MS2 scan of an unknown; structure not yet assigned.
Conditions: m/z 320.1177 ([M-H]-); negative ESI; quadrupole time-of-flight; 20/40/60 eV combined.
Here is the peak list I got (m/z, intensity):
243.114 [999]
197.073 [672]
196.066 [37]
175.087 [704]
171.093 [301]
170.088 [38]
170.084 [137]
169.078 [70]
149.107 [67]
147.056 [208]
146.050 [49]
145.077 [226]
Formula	C16H20ClN3O2
Smiles	CCNc1cc(C)ccc1NC(=O)CCc1c(C)noc1Cl
Name	3-(5-chloro-3-methyl-1,2-oxazol-4-yl)-N-[2-(ethylamino)-4-methylphenyl]propanamide
